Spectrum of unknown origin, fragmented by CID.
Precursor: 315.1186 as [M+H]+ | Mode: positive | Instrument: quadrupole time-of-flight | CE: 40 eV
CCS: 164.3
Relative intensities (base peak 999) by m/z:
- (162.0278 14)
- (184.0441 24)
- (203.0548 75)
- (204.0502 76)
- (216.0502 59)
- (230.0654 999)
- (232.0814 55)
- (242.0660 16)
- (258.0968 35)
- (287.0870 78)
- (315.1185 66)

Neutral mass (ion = [M+H]+): 315.1186 - 1.0073 = 314.1113 Da.
Formula: C12H13F3N6O, +3.3 ppm, RDBE 8 (one of 54 candidates at 10 ppm).
With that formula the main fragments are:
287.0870 C10H10F3N6O+, loss of ethylene (C2H4)
258.0968 C10H11F3N5+, loss of C2H3NO
232.0814 C8H9F3N5+, loss of C4H5NO
230.0654 C8H7F3N5+, loss of C4H7NO
216.0502 C7H5F3N5+, loss of C5H9NO
204.0502 C6H5F3N5+, loss of C6H9NO
Here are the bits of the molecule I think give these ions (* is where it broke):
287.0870 *N(c1cc(C(F)(F)F)nc2ncnn12)C1CCNC1=O
258.0968 *CC(*)N(CC)c1cc(C(F)(F)F)nc2ncnn12
232.0814 *N(CC)c1cc(C(F)(F)F)nc2ncnn12
230.0654 *N(CC)c1cc(C(F)(F)F)nc2ncnn12
Assigned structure n1cnn2c(N(CC)C3CCNC3=O)cc(C(F)(F)F)nc12; molecular formula C12H13F3N6O.
